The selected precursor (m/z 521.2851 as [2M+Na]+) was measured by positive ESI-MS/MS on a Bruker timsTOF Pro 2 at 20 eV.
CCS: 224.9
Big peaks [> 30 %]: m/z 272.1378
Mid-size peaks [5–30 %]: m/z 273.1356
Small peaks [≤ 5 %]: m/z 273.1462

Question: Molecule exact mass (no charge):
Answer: 249.1477
Question: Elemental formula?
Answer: C13H19N3O2
